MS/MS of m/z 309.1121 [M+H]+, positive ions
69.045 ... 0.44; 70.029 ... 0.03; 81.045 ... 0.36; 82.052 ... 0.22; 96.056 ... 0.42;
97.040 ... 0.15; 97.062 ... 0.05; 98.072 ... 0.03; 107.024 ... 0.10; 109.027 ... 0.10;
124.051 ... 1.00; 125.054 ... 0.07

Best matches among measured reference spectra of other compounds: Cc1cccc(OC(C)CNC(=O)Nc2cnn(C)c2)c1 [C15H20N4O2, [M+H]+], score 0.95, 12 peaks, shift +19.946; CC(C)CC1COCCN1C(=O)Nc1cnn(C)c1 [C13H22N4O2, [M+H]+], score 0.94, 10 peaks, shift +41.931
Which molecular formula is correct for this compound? C14H17ClN4O2
Note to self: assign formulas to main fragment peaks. 124.051 C5H6N3O+; 107.024 C5H3N2O+; 97.040 C4H5N2O+; 96.056 C4H6N3+; 82.052 C4H6N2+; 81.045 C4H5N2+; 69.045 C3H5N2+
Canonical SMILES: CC(CNC(=O)Nc1cnn(C)c1)Oc1cccc(Cl)c1
Instrument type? Bruker timsTOF Pro 2
Collision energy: 60 eV
CCS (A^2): 172.5
